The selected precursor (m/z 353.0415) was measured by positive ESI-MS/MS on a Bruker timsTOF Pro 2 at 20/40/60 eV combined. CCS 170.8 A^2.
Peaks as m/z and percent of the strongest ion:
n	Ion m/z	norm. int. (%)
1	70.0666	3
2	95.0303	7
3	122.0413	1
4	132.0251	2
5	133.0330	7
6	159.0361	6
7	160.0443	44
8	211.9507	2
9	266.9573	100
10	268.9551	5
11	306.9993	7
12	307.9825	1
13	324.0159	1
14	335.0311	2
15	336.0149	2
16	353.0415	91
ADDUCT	[M+H]+
PRECURSOR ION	C14H15BrFN4O+
FRAGMENTS	266.9573 C10H5BrFN2O+; 160.0443 C9H5FN2+; 95.0303 C6H4F+
FORMULA	C14H14BrFN4O
RDBE	9
GROUPS	amide; primary amine; benzene ring; pyrrolidine; pyrazole; aryl fluoride; aryl bromide
SMILES	c1cc(F)ccc1-n1cc(Br)c(C(=O)N2CCC(N)C2)n1
